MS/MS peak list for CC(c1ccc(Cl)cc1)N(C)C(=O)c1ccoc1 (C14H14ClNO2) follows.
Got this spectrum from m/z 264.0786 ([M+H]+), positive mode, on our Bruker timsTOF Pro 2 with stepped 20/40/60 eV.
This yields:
Big peaks (> 30 %)	77.039 [C6H5+]; 103.055 [C8H7+]; 126.056 [C6H8NO2+]; 139.032 [C8H8Cl+]
Mid-size peaks (5–30 %)	95.014 [C5H3O2+]
Small peaks (≤ 5 %)	102.047 [C8H6+]
